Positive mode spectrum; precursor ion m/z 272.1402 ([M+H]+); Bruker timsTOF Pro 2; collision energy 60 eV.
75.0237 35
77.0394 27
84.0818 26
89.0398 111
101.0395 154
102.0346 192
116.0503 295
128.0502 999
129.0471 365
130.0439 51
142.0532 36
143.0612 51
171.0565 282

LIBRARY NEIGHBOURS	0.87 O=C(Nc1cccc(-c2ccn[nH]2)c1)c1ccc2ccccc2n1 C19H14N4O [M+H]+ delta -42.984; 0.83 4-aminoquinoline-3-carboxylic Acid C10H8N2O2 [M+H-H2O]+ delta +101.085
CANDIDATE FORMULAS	C13H22NO3P (-3.0 ppm), C15H17N3O2 (+3.1 ppm), C10H17F4N3O (+7.9 ppm); 18 CHNOPSFCl formulas within 10 ppm
FORMULA	C15H17N3O2
FRAGMENTS	171.0565 C10H7N2O+; 143.0612 C9H7N2+; 142.0532 C9H6N2+; 128.0502 C9H6N+
SMILES	CC1C(O)CCN1C(=O)c1cnc2ccccc2c1N
